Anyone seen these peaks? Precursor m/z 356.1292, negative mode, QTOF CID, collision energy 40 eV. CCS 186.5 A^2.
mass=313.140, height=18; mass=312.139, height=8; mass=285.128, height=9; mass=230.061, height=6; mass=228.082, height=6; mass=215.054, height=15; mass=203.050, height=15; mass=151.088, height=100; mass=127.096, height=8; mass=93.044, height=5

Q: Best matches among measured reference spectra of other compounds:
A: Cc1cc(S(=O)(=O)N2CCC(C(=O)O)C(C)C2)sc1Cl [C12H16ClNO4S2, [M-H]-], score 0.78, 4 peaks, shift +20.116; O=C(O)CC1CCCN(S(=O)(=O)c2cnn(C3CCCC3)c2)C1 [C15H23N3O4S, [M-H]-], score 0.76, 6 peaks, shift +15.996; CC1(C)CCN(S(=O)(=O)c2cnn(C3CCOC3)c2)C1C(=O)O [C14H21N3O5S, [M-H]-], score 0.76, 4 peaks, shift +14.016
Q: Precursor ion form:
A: [M-H]-
Q: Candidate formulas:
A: C15H23N3O5S (+1.8 ppm), C10H21ClF5N5O (+2.8 ppm), C10H24ClN7O3S (+4.2 ppm); 72 CHNOPSFCl formulas within 10 ppm
Q: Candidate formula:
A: C15H23N3O5S
Q: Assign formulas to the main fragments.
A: 312.139 C14H22N3O3S-; 285.128 C13H21N2O3S-; 230.061 C8H12N3O3S-; 228.082 C9H14N3O2S-; 151.088 C8H11N2O-
Q: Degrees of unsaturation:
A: 6
Q: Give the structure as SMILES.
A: CCC1C(C(=O)O)CCN1S(=O)(=O)c1cnn(C2CCOCC2)c1
Q: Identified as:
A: 2-ethyl-1-{[1-(oxan-4-yl)-1H-pyrazol-4-yl]sulfonyl}pyrrolidine-3-carboxylic acid
